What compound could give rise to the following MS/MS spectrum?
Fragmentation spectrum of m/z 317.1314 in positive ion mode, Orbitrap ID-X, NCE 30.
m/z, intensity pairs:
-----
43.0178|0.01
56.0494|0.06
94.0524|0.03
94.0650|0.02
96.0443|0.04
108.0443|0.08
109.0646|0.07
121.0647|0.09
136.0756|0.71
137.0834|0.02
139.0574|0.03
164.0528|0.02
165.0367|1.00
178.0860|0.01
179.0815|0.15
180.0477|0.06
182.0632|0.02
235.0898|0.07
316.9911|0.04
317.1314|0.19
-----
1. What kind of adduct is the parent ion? [M+H]+
2. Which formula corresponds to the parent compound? C17H20N2O2S
3. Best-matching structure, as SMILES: C(=O)(NN=C(CC)c1ccc(C)o1)c1csc2c1CCCC2
